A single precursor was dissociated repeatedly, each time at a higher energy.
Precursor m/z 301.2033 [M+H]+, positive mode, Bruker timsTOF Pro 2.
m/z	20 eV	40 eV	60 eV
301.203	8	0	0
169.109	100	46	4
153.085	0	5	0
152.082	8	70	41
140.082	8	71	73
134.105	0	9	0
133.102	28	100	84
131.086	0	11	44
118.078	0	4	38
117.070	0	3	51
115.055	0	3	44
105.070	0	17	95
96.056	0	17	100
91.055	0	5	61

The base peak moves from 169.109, C7H13N4O+, at the lowest energy to 96.056, C4H6N3+, at the highest.
Q: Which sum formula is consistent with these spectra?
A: C17H24N4O
Q: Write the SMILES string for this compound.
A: Cc1ccc(C(C)NCc2nnc3n2CCOCC3)cc1C
